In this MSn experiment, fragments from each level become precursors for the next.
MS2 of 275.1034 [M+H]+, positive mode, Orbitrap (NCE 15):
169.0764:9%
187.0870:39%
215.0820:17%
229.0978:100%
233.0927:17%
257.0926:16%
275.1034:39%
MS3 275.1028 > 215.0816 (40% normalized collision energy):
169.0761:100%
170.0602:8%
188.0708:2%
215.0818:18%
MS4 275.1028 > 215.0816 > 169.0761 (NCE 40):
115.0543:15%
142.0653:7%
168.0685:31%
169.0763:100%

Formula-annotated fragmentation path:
C14H15N2O4+ -(C2H4O2)-> C12H11N2O2+ -(CH2O2)-> C11H9N2+
Give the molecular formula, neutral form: C14H14N2O4
What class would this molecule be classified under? Organic acids and derivatives > Carboxylic acids and derivatives > Amino acids, peptides, and analogues
Give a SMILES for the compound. CC(=O)NC(Cc1c[nH]c2ccccc(=O)c12)C(=O)O
